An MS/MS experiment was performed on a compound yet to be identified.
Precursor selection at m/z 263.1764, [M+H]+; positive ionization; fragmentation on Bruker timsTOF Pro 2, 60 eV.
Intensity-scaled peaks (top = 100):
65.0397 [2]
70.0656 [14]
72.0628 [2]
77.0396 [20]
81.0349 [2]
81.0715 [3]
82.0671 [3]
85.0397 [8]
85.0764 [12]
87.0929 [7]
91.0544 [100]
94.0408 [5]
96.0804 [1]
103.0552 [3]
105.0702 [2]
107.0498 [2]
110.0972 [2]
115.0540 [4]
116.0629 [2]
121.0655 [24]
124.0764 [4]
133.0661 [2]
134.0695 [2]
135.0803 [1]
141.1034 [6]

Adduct [M+H]+ -> M = 263.1764 - 1.0073 = 262.1691 Da
At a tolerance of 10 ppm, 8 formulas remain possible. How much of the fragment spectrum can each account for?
C15H22N2O2 +3.8 ppm, 97%
C10H23ClN6 +7.1 ppm, 32%
C8H19FN8O +9.7 ppm, 30%
C15H22N2O2 explains m/z 141.1034 as C7H13N2O+, a fragment for which C10H23ClN6 has no subformula.
Most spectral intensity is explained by C15H22N2O2; it sits at +3.8 ppm with RDBE 6.
So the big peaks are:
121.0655 C8H9O+, loss of C7H14N2O
91.0544 C7H7+, loss of C8H16N2O2
87.0929 C4H11N2+, loss of C11H12O2
85.0764 C4H9N2+, loss of C11H14O2
85.0397 C3H5N2O+, loss of C12H18O
77.0396 C6H5+, loss of C9H18N2O2; phenyl
70.0656 C4H8N+, loss of C11H15NO2; pyrrolinium (proline/pyrrolidine immonium)
Q: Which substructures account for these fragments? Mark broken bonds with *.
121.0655 *C(*)Oc1cccc(C)c1
91.0544 *c1cccc(C)c1
87.0929 *N1CCC(N)C1
85.0764 *N1CCC(N)C1
Our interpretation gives 1-[(3R)-3-aminopyrrolidin-1-yl]-2-(3-methylphenoxy)butan-1-one (C15H22N2O2): CCC(Oc1cccc(C)c1)C(=O)N1CCC(N)C1
